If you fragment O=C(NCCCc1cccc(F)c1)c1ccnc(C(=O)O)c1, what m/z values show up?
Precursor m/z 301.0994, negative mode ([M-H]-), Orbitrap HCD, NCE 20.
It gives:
{257.1093, 100} (C15H14FN2O-), {301.0992, 51} (C16H14FN2O3-), {122.0243, 8} (C6H4NO2-), {237.1030, 7} (C15H13N2O-), {41.9981, 3} (CNO-), {178.0668, 2} (C10H9FNO-)
